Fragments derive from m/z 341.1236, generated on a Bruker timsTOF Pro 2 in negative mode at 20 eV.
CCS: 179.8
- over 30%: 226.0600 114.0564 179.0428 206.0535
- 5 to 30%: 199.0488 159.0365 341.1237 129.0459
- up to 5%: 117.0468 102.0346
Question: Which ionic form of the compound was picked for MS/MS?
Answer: [M-H]-
Question: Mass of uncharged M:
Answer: 342.1304
Question: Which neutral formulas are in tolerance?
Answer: C15H17F3N4O2 (+1.5 ppm), C15H20F2N4OS (-5.0 ppm), C21H15FN4 (+8.2 ppm); 68 CHNOPSFCl formulas within 10 ppm
Question: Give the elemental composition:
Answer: C15H17F3N4O2
Question: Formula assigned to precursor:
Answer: C15H16F3N4O2-
Question: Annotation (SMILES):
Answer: CC(C)(CO)NC(=O)Nc1cnn(-c2ccccc2)c1C(F)(F)F
